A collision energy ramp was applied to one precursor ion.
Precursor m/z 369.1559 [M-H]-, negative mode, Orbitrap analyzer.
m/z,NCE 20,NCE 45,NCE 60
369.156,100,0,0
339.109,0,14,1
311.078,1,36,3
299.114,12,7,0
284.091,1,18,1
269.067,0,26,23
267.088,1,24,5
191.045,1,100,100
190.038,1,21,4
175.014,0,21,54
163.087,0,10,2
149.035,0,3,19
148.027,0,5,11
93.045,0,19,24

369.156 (C19H21N4O4-) is most intense at low collision energy but is overtaken by 191.045 (C9H7N2O3-) at high collision energy.
Q: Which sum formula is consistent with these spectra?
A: C19H22N4O4
Q: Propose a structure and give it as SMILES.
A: COc1ccc(NC(C)=O)cc1NC(=O)c1ccnc(NC(=O)C(C)C)c1
